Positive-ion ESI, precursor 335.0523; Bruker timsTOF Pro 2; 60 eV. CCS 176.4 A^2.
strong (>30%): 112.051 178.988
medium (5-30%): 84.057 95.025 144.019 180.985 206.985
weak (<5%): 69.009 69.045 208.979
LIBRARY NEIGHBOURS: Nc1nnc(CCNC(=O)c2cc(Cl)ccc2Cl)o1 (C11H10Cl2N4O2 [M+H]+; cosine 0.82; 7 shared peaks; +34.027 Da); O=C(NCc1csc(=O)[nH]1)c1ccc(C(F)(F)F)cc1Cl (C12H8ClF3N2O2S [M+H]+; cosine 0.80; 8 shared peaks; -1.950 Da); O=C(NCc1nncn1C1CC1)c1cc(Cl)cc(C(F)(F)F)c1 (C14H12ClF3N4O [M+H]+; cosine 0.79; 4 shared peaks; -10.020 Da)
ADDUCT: [M+H]+
NEUTRAL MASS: 334.0444
FORMULA: C12H10ClF3N4O2
SMILES: o1c(N)nnc1CCNC(=O)c1cc(Cl)cc(C(F)(F)F)c1
